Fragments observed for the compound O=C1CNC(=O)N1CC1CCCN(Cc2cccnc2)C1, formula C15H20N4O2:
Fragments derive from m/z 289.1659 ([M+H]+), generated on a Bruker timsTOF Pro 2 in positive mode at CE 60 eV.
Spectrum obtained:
minor [0-5%]: [81.057; 67.054; 84.081; 78.034]
intermediate [5-30%]: [96.081; 65.039; 80.049; 77.038; 79.055]
dominant [30-100%]: [92.050; 94.065]
